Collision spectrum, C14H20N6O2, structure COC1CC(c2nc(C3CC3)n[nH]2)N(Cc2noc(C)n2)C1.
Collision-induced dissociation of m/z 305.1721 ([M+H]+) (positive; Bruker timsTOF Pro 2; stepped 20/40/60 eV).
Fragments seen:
over 30%: 221.1412. 5 to 30%: 86.0608, 122.0722, 136.0880, 160.0879, 189.1146, 196.1090, 305.1726. up to 5%: 80.0503, 95.0612, 110.0722, 146.0725.
CCS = 172.1
